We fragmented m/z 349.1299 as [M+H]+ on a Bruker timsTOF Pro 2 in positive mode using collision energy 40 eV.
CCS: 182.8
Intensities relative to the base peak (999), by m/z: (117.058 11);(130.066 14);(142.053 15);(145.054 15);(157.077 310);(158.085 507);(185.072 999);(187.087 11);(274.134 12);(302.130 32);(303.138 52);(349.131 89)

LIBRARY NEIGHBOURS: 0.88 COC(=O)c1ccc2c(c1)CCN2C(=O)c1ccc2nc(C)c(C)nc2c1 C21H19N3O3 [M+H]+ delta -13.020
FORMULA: C19H16N4O3
RDBE: 14
GROUPS: amide, nitro, benzene ring
SMILES: Cc1nc2ccc(C(=O)N3CCc4ccc([N+](=O)[O-])cc43)cc2nc1C
